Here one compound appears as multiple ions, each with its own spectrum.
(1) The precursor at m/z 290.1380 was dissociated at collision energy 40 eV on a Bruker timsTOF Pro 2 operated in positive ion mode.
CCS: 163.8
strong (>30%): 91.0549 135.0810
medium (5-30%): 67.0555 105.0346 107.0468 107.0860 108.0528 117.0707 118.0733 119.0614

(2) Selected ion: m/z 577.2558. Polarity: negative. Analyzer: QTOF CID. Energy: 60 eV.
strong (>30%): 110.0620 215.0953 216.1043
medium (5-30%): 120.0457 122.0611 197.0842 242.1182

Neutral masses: 289.1307 from 290.1380 as [M+H]+; 289.1315 from 577.2558 as [2M-H]-.
{"formula": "C16H19NO4", "fragments": "from the [2M-H]- precursor, 242.1182 C15H16NO2-; 216.1043 C13H14NO2-; 215.0953 C13H13NO2-; 120.0457 C7H6NO-; 110.0620 C6H8NO-", "smiles": "c1cccc(CNC(=O)C2(C(=O)O)CC=CC2)c1OCC"}
